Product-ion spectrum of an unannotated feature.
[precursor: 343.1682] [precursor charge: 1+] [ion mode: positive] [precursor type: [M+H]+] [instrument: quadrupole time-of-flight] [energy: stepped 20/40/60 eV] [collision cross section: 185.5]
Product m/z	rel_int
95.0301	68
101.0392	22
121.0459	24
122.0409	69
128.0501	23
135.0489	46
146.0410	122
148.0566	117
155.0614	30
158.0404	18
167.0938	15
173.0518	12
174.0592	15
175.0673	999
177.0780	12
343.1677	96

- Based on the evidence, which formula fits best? C17H19FN6O
- What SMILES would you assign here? COC1CN(Cc2cnn(-c3ccc(F)cc3)c2)CC1c1c[nH]nn1
- Compound: 4-[(3S,4S)-1-{[1-(4-fluorophenyl)-1H-pyrazol-4-yl]methyl}-4-methoxypyrrolidin-3-yl]-1H-1,2,3-triazole
